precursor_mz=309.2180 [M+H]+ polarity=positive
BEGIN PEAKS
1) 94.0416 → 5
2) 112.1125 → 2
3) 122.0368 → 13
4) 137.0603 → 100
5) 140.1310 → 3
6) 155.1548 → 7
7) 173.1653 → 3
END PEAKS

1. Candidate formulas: C10H28N8OS (+0.1 ppm), C17H28N2O3 (+2.4 ppm), C16H33ClO3 (-3.6 ppm), C11H29N6O2P (+5.7 ppm), C10H25FN8O2 (+7.4 ppm); 14 CHNOPSFCl formulas within 10 ppm
2. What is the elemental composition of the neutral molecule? C17H28N2O3
3. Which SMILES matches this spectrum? C1CN(Cc2ccc(O)c(OC)c2)C(C)CN1CC(C)(C)O
4. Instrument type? Bruker timsTOF Pro 2
5. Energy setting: 40 eV
6. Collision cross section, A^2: 180.7
